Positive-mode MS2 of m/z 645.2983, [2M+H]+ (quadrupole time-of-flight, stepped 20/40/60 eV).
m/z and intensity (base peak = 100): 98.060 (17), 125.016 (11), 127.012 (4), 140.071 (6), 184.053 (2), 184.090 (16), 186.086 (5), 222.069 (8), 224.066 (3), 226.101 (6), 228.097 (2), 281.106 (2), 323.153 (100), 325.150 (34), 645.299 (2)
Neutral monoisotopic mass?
322.1448
Chemical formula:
C17H23ClN2O2
Structural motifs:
amide, lactam, benzene ring, aryl chloride
Structure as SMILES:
C1(CC(=O)N(Cc2cccc(Cl)c2)C(C)C)CCCC(=O)N1
Common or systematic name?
N-[(3-chlorophenyl)methyl]-2-(6-oxopiperidin-2-yl)-N-(propan-2-yl)acetamide
